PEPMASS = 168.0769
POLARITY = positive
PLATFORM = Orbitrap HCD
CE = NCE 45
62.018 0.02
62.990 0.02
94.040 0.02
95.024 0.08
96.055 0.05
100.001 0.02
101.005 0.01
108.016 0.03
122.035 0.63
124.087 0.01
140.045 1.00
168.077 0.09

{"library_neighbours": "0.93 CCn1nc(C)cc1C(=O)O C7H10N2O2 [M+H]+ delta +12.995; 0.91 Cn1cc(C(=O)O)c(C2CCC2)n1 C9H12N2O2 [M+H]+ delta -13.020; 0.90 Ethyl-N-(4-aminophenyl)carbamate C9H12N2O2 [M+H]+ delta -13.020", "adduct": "[M+H]+", "candidate_formulas": "C7H9N3O2 (+0.9 ppm)", "formula": "C7H9N3O2", "fragments": "140.045 C5H6N3O2+; 122.035 C5H4N3O+; 96.055 C4H6N3+; 95.024 C4H3N2O+", "neutral_losses": "C2H4 (ethylene) to 140.045", "smiles": "O=C(O)c1cnn2c1NCCC2"}
